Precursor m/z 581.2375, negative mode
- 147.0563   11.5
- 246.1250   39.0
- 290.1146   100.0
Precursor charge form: [2M-H]-. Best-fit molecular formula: C14H17N3O4. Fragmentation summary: 290.1146 C14H16N3O4-, 246.1250 C13H16N3O2-, 147.0563 C8H7N2O-. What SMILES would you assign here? CC(C)C(NC(=O)c1ccc2[nH]c(=O)n(C)c2c1)C(=O)O. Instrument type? Bruker timsTOF Pro 2. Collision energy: 40 eV. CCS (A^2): 243.1.
